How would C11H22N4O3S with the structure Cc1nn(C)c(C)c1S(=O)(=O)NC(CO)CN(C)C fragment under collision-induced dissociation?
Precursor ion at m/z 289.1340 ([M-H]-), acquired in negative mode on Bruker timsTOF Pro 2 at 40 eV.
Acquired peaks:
mass/charge | Relative | ion
--- | --- | ---
109.0775 | 100 | C6H9N2-
173.0395 | 57 | C6H9N2O2S-
188.0507 | 84 | C6H10N3O2S-
189.0457 | 2 | 
Collision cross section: 166.0
